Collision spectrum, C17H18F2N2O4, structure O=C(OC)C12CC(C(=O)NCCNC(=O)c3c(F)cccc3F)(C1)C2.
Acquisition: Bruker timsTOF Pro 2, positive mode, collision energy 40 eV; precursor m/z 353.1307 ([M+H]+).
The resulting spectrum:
Peak m/z | Relative
65.0393 | 3
70.0295 | 6
77.0395 | 2
79.0552 | 7
92.0500 | 4
93.0340 | 7
95.0492 | 4
97.0652 | 14
113.0203 | 4
120.0450 | 6
125.0602 | 6
136.0764 | 4
141.0151 | 100
163.0869 | 4
164.0711 | 24
183.0734 | 16
184.0575 | 89
196.0983 | 2
Ion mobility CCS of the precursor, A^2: 187.2
